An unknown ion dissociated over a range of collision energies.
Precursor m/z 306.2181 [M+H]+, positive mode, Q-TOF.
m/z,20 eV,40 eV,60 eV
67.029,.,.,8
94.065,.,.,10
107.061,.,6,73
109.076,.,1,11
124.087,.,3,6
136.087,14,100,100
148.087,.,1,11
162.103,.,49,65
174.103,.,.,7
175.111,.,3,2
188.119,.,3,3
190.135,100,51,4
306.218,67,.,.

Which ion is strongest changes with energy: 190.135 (C11H16N3+) at the low end, 136.087 (C7H10N3+) at the high end.
Q: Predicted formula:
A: C17H27N3O2
Q: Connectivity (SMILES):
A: n1c(C)cc(C)nc1N1CCC(OCC2CCCCO2)CC1
Q: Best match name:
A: 4,6-dimethyl-2-{4-[(oxan-2-yl)methoxy]piperidin-1-yl}pyrimidine
